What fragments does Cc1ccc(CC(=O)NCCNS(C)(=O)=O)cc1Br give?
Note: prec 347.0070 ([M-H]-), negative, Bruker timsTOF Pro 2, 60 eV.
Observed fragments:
[91.981 100; 78.919 89; 93.998 70; 137.039 58; 78.974 27; 78.986 27; 64.971 21; 122.015 20; 63.962 3; 122.020 3]
CCS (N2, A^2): 173.6
